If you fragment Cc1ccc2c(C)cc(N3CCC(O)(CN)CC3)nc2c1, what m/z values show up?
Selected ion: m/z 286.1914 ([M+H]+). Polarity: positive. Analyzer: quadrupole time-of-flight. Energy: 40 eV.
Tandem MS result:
81.058:6 96.081:53 129.070:8 156.081:29 172.099:14 173.108:34 185.108:100 187.122:7 223.122:5 237.139:27 239.154:20 251.154:26
Collision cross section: 170.7
